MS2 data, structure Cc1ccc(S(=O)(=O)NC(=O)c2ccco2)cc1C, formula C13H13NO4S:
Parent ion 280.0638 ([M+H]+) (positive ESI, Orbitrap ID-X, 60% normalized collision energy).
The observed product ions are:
major:
79.0539 / 103.0538 / 105.0695
moderate:
95.0488 / 123.0800
minor:
77.0383
